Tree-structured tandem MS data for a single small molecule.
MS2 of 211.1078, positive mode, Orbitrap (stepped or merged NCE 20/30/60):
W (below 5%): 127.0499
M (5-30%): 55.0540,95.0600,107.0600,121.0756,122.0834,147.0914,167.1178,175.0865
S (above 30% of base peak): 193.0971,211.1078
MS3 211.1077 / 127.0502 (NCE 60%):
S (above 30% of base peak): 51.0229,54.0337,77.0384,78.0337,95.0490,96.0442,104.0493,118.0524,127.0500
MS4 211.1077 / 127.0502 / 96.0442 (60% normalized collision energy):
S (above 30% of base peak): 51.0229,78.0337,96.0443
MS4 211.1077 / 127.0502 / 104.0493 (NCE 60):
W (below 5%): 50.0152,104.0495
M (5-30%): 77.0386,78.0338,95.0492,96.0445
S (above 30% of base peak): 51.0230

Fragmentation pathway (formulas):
C10H15N2O3+, minus C5H8O gives C5H7N2O2+, minus HNO gives C5H6NO+
Question: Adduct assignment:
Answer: [M+H]+
Question: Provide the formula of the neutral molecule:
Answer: C10H14N2O3
Question: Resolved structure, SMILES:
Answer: Cn1ccnc1C1OCCCC1C(=O)O
